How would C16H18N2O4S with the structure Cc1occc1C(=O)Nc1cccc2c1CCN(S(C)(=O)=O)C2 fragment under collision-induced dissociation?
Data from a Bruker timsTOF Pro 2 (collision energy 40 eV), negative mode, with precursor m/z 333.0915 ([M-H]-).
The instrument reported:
tall (>30%): 78.9722 [HNO2S-], 78.9856 [CH3O2S-], 93.9963 [CH4NO2S-], 253.0978 [C15H13N2O2-] | medium (5-30%): 239.0791 | short (<5%): 145.0755 [C9H9N2-], 209.1106, 225.0961, 237.1024 [C15H13N2O-], 254.1052 [C15H14N2O2-]
CCS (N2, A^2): 188.5
